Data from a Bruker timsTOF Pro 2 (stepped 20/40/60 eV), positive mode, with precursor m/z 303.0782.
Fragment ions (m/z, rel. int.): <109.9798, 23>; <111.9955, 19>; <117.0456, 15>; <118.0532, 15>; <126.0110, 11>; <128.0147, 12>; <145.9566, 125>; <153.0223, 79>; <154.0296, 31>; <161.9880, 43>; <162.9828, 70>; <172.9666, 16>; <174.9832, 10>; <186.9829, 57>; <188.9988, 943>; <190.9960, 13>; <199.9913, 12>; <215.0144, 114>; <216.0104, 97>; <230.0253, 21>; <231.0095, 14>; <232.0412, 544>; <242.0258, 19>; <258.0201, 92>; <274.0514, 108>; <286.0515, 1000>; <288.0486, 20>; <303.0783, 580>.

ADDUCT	[M+H]+
FORMULA	C12H16Cl2N4O
FRAGMENTS	286.0515 C12H14Cl2N3O+, 274.0514 C11H14Cl2N3O+, 258.0201 C10H10Cl2N3O+, 232.0412 C9H12Cl2N3+, 216.0104 C8H8Cl2N3+, 215.0144 C9H9Cl2N2+, 188.9988 C7H7Cl2N2+, 145.9566 C5H2Cl2N+
SMILES	NCCC(=O)N1CCN(c2ncc(Cl)cc2Cl)CC1
